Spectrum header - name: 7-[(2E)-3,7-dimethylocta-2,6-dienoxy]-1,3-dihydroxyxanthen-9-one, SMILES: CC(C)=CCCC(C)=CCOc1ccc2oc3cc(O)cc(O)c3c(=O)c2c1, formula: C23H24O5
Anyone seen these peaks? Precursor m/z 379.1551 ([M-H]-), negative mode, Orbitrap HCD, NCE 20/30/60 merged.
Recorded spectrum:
158.037|7; 170.037|2; 172.016|7; 186.032|9; 214.026|27; 242.021|100; 379.153|13
